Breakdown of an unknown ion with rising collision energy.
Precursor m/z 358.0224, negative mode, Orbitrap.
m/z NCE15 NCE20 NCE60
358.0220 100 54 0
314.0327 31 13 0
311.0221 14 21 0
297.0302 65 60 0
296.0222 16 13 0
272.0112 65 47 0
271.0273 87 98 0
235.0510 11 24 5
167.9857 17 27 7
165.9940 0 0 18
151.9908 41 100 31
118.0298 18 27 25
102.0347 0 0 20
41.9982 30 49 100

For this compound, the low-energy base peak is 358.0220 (C16H9ClN3O5-) and the high-energy base peak is 41.9982 (CNO-).
Adduct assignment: [M-H]-
Which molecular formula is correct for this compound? C16H10ClN3O5
Chemical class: Organic acids and derivatives > Carboxylic acids and derivatives > Amino acids, peptides, and analogues
Give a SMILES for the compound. c1cc(NC2=C(c3ccccc3[N+](=O)[O-])C(=O)NC2=O)cc(Cl)c1O
